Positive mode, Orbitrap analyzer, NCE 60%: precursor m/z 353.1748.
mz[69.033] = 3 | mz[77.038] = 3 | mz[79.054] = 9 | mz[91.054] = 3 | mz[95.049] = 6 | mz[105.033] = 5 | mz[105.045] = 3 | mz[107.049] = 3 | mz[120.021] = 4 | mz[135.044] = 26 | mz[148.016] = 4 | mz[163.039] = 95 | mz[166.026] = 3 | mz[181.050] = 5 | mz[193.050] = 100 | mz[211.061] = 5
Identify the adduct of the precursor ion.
[M+H]+
Formula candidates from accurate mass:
C22H24O4 (+0.2 ppm), C16H30Cl2N2O2 (-2.6 ppm), C17H25ClN4O2 (+2.6 ppm), C17H24F4O3 (+3.9 ppm); 26 CHNOPSFCl formulas within 5 ppm
Composition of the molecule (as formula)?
C22H24O4
Ion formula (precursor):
C22H25O4+
Annotate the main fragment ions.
193.050 C10H9O4+; 181.050 C9H9O4+; 163.039 C9H7O3+; 148.016 C8H4O3+; 135.044 C8H7O2+; 120.021 C7H4O2+; 105.033 C7H5O+; 79.054 C6H7+
Any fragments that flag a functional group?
135.044 = methylenedioxybenzyl or methoxybenzoyl, 107.049 = hydroxybenzyl, 105.033 = benzoyl, 91.054 = benzyl/tropylium
Predicted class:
Flavonoids / Flavans
Predicted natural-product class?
Shikimates and Phenylpropanoids / Flavonoids
What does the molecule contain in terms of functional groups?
ketone, methoxy, benzene ring, prenyl
Best-matching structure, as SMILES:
COc1cc(OC)c2c(c1CC=C(C)C)OC(c1ccccc1)CC2=O
Compound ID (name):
candidone
Which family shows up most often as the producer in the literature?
Fabaceae
